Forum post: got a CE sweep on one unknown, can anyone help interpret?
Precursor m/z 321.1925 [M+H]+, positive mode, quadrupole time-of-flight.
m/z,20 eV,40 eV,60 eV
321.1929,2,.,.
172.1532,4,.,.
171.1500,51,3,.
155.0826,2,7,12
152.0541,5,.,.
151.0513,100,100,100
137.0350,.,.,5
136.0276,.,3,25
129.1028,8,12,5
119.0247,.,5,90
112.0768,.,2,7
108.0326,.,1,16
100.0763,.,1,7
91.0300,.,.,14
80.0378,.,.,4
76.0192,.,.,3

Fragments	171.1500 C9H19N2O+, 155.0826 C7H11N2O2+, 151.0513 C7H7N2O2+, 136.0276 C6H4N2O2+, 129.1028 C6H13N2O+, 119.0247 C6H3N2O+, 108.0326 C5H4N2O+, 91.0300 C5H3N2+
Formula	C16H24N4O3
Smiles	COc1cc(NC(=O)N2CC(N3CCOCC3)CC2C)ccn1
